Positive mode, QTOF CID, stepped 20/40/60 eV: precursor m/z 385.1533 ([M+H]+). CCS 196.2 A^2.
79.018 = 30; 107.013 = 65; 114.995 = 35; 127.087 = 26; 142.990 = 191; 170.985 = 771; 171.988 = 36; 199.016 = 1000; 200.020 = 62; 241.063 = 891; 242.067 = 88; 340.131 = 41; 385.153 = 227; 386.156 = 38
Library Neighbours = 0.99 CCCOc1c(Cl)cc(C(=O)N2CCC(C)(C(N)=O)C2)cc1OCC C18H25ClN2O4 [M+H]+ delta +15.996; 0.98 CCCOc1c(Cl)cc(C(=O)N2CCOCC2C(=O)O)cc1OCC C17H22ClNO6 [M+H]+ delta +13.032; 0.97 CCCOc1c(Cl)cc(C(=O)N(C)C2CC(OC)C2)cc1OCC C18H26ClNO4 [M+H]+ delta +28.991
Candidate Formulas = C18H25ClN2O5 (+2.1 ppm), C20H16N8O (+3.4 ppm), C12H20N10O3S (+5.1 ppm), C21H21FN2O4 (-6.5 ppm); 112 CHNOPSFCl formulas within 10 ppm
Formula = C18H25ClN2O5
Precursor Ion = C18H26ClN2O5+
Name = 1-(3-chloro-5-ethoxy-4-propoxybenzoyl)-3-hydroxypiperidine-3-carboxamide
Smiles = CCCOc1c(Cl)cc(C(=O)N2CCCC(O)(C(N)=O)C2)cc1OCC
